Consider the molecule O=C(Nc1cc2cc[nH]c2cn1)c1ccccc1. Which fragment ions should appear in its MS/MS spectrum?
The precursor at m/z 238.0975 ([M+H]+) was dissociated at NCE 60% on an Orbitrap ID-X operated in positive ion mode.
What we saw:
large [30-100%]: 135.0553
medium [5-30%]: 95.0490; 105.0334 [C7H5O+]
small [0-5%]: 90.0337 [C6H4N+]; 117.0447 [C7H5N2+]
